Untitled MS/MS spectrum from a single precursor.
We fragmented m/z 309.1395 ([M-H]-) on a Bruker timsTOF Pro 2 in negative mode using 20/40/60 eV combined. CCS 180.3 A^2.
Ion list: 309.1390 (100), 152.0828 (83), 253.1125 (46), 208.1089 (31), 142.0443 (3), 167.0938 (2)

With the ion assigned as [M-H]-, the free molecule has mass 309.1395 + 1.0073 = 310.1468.
Mass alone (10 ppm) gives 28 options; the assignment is C14H22N4O2S, error +1.4 ppm, RDBE 6.
Annotated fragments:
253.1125 C11H17N4OS-, loss of C3H4O
142.0443 C5H8N3S-, loss of C9H13NO2
The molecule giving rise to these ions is CCC(=O)N1CCCCC1C(=O)Nc1nnc(C(C)C)s1 (C14H22N4O2S).
